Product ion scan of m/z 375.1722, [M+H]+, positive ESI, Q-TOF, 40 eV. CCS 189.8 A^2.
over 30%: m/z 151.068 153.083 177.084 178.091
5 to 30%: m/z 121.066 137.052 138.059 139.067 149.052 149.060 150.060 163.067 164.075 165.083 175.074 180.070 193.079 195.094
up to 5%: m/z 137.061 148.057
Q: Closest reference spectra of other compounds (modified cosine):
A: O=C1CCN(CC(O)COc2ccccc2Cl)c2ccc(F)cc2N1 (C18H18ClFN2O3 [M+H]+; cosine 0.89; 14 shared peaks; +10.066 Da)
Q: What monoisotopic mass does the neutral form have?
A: 374.1642
Q: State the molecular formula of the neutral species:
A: C20H23FN2O4
Q: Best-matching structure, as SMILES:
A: CCOc1ccc(OCC(O)CN2CCC(=O)Nc3cc(F)ccc32)cc1
